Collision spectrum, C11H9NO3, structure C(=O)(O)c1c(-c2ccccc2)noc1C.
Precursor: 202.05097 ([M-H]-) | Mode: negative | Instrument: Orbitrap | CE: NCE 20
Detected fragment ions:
• 55.01845[4]
• 82.02930[89] [C4H4NO-]
• 115.04230[2] [C8H5N-]
• 116.05009[25] [C8H6N-]
• 131.04965[2]
• 158.06038[100] [C10H8NO-]
